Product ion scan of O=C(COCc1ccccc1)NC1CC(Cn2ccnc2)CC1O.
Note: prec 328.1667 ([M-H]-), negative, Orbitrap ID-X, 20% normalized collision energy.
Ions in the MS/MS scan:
strong (>30%): 236.1030 328.1656
medium (5-30%): 67.0296 168.0656 222.1237
weak (<5%): 58.0292 91.0545 208.1082 310.1544
